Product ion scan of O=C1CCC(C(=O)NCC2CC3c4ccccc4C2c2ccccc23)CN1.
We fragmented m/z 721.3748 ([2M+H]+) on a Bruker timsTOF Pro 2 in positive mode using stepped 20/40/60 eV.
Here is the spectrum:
```
178.0784 2 C14H10+,
183.1135 2 C9H15N2O2+,
219.1173 10 C17H15+,
236.1442 3 C17H18N+,
332.1656 6 C22H22NO2+,
344.1654 2 C23H22NO2+,
361.1922 100 C23H25N2O2+,
721.3750 4
```
